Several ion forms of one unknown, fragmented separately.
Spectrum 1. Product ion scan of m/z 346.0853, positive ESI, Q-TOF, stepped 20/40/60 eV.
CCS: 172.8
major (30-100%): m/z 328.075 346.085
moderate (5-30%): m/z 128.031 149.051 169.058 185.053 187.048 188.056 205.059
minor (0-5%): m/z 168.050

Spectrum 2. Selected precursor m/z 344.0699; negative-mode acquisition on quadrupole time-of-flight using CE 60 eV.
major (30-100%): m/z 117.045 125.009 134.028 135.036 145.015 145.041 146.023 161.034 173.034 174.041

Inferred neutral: 345.0780 from 346.0853 as [M+H]+; 345.0772 from 344.0699 as [M-H]-
1. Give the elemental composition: C11H15F4N3O3S
2. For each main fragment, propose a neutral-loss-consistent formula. from the [M+H]+ precursor, 328.075 C11H14F4N3O2S+, 169.058 C8H7F2N2+
3. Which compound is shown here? N-(3-fluoropropyl)-6-[(2-hydroxyethyl)amino]-5-(trifluoromethyl)pyridine-3-sulfonamide
4. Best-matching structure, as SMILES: O=S(=O)(NCCCF)c1cnc(NCCO)c(C(F)(F)F)c1
